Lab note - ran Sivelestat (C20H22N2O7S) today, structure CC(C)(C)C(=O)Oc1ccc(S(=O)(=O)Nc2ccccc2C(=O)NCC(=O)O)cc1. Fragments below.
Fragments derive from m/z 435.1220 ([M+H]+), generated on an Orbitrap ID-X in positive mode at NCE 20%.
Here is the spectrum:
57.0698 ... 100.0 (C4H9+)
120.0443 ... 8.7 (C7H6NO+)
149.0708 ... 5.2 (C8H9N2O+)
177.0659 ... 26.3 (C9H9N2O2+)
194.0685 ... 6.5 (C9H10N2O3+)
276.0324 ... 21.3 (C13H10NO4S+)
360.0895 ... 58.8 (C18H18NO5S+)
389.1157 ... 2.4 (C19H21N2O5S+)
